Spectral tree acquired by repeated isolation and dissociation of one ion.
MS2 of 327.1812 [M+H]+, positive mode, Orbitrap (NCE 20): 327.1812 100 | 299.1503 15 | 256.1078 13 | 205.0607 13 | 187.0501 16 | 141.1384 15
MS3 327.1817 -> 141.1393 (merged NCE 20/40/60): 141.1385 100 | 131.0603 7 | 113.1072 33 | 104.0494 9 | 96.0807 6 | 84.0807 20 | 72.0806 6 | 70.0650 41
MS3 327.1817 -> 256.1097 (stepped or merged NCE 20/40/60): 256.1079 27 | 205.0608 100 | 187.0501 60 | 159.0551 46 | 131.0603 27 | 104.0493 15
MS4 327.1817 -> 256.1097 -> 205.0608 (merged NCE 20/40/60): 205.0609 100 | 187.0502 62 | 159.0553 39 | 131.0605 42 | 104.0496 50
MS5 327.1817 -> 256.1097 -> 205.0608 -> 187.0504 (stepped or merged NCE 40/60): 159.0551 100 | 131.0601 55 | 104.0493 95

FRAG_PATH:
C18H23N4O2+ -(C10H6N2O2)-> C8H17N2+
C18H23N4O2+ -(C4H9N)-> C14H14N3O2+
Question: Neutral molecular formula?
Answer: C18H22N4O2
Question: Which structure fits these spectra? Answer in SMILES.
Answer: Cc1ccc2c(=O)c(C(=O)N3CCC(N4CCCC4)C3)c[nH]c2n1
